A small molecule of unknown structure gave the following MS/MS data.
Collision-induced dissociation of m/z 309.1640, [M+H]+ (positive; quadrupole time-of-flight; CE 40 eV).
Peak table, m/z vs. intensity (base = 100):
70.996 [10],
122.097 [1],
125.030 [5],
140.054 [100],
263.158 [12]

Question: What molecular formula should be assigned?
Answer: C16H24N2O2S
Question: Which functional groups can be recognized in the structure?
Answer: carboxylic acid; tertiary amine; pyrrolidine; thiazole
Question: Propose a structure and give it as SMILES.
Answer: C1(C(=O)O)CC2CCCCC2N1Cc1csc(CCC)n1
